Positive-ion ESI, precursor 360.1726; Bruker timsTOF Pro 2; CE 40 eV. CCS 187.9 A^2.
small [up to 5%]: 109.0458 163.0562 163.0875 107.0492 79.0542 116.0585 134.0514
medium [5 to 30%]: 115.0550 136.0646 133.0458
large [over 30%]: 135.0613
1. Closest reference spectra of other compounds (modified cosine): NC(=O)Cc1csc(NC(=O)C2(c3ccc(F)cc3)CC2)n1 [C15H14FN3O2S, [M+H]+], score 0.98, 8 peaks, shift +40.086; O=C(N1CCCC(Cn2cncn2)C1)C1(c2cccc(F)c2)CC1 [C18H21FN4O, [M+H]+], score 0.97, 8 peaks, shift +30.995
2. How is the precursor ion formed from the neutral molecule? [M+H]+
3. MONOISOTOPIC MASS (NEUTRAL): 359.1645
4. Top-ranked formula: C19H22FN3O3
5. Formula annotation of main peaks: 135.0613 C9H8F+; 133.0458 C9H6F+; 109.0458 C7H6F+
6. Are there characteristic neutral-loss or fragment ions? 109.0458 = fluorobenzyl
7. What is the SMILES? OC1CC(c2nc(C)no2)CC1CNC(=O)C1(c2ccccc2F)CC1
